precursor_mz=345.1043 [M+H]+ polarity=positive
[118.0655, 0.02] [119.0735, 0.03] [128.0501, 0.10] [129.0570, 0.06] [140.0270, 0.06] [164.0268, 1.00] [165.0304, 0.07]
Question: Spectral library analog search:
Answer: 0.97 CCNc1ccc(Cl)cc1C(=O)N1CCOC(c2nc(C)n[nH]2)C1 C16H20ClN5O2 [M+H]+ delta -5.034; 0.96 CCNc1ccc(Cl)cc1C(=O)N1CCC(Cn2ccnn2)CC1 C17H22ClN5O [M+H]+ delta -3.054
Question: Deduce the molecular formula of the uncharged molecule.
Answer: C15H21ClN2O3S
Question: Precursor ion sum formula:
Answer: C15H22ClN2O3S+
Question: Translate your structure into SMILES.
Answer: CCNc1ccc(Cl)cc1C(=O)NCC1CCS(=O)(=O)CC1
Question: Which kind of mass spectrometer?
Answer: Bruker timsTOF Pro 2
Question: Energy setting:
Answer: 60 eV
Question: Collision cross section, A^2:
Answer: 177.4
